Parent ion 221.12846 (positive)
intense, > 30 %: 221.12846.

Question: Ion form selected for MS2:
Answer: [M+H]+
Question: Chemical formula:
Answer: C12H16N2O2
Question: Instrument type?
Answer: Orbitrap ID-X
Question: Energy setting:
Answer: NCE 20
